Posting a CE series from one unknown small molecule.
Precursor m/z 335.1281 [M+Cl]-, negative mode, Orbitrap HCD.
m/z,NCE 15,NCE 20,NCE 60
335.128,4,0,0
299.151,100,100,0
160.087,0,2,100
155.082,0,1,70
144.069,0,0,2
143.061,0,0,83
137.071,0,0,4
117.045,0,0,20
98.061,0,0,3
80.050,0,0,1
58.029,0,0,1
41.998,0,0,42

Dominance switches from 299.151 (C16H19N4O2-) to 160.087 (C9H10N3-) across the collision energy range.
Question: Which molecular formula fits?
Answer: C16H20N4O2
Question: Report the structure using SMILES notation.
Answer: CC(NC(=O)C1CCN(C)C(=O)C1)c1nc2ccccc2[nH]1
